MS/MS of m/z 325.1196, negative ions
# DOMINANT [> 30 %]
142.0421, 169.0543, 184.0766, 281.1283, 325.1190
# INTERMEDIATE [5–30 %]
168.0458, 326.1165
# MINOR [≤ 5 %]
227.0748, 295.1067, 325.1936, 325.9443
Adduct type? [M-H]-. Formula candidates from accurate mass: C18H18N2O4 (+0.7 ppm), C12H19N6O3P (+3.8 ppm), C13H27ClN2OS2 (+4.7 ppm), C9H23N6O3PS (-6.5 ppm), C14H24ClFO5 (-8.4 ppm); 57 CHNOPSFCl formulas within 10 ppm. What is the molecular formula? C18H18N2O4. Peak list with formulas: 281.1283 C17H17N2O2-, 184.0766 C12H10NO-, 169.0543 C11H7NO-. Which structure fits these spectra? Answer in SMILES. COc1ccc(-c2cncc(C(=O)N3CCC(C(=O)O)C3)c2)cc1. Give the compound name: 1-[5-(4-methoxyphenyl)pyridine-3-carbonyl]pyrrolidine-3-carboxylic acid. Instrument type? Bruker timsTOF Pro 2. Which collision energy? 20/40/60 eV combined. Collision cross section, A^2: 200.4.
